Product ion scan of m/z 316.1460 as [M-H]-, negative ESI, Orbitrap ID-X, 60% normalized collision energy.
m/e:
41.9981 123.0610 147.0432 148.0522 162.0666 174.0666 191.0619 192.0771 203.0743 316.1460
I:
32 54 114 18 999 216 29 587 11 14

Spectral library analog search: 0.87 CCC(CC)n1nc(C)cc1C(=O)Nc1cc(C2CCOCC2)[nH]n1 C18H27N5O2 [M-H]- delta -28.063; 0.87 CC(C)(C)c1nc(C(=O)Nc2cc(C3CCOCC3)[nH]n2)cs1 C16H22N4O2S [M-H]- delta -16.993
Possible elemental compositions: C9H24FN5O4S (-0.1 ppm), C17H20FN3O2 (-2.1 ppm), C19H24ClNO (-4.3 ppm); 15 CHNOPSFCl formulas within 5 ppm
Which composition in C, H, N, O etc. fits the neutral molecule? C17H20FN3O2
Exercise: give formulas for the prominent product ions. 192.0771 C9H10N3O2-; 174.0666 C9H8N3O-; 162.0666 C8H8N3O-; 147.0432 C7H5N3O-; 123.0610 C8H8F-; 41.9981 CNO-
Best-matching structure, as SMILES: Cc1cc(C(=O)Nc2cc(C3CCOCC3)[nH]n2)cc(C)c1F
